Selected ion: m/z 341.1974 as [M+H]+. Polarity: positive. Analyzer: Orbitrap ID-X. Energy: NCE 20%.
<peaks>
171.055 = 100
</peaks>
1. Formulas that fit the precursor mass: C19H24N4O2 (+0.6 ppm), C15H29FO7 (+1.2 ppm), C16H28ClF3N2 (+2.4 ppm); 19 CHNOPSFCl formulas within 5 ppm
2. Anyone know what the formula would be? C19H24N4O2
3. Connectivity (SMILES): CC(C)(C)C(=O)N1CCN(C(=O)c2ccccc2-n2cccn2)CC1
4. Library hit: 2,2-dimethyl-1-{4-[2-(1H-pyrazol-1-yl)benzoyl]piperazin-1-yl}propan-1-one
